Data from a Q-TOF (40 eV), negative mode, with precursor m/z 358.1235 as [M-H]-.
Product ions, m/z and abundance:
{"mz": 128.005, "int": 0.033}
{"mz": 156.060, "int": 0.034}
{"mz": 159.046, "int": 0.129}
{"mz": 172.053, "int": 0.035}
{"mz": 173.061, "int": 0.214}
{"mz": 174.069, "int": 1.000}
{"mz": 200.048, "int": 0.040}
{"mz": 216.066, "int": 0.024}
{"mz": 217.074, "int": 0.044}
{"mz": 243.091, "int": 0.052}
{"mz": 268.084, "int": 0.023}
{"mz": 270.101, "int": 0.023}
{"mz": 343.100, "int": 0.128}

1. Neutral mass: 359.1304
2. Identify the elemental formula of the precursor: C18H20N3O3S-
3. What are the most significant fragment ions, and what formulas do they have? 343.100 C17H17N3O3S-, 217.074 C12H11NO3-, 173.061 C11H9O2-, 159.046 C10H7O2-, 156.060 C6H10N3S-
4. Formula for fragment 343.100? C17H17N3O3S-
5. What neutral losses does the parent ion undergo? CH3 (a methyl radical) to 343.100
6. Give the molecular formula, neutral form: C18H21N3O3S
7. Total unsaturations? 10
8. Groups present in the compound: amide; methoxy; benzene ring
9. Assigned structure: COc1ccc2c(c1)C1(CCO2)CC1C(=O)NC(C)c1nnc(C)s1
